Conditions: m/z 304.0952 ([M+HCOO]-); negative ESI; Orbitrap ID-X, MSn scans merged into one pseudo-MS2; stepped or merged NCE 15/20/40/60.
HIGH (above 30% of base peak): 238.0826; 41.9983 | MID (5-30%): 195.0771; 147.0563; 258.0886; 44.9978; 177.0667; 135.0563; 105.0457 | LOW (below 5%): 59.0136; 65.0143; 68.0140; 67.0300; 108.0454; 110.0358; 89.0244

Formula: C10H14FN3O4
Smiles: Nc1ccn(C2OC(CO)C(O)C2(C)F)c(=O)n1
